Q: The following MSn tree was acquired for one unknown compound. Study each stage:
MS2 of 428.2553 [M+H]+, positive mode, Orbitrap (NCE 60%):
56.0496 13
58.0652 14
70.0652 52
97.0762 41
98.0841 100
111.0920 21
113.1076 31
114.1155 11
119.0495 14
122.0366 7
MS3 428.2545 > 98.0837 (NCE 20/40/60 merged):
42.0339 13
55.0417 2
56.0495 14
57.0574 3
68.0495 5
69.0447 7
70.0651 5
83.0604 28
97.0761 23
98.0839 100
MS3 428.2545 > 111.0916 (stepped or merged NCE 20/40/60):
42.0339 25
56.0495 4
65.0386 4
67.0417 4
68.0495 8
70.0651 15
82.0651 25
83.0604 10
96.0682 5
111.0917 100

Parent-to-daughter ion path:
C24H34N3O4+ -(C19H24NO4)-> C5H10N2+
C24H34N3O4+ -(C18H23NO4)-> C6H11N2+
Top-ranked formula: C24H33N3O4. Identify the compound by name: ranolazine. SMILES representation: COc1ccccc1OCC(O)CN1CCN(CC(=O)Nc2c(C)cccc2C)CC1.
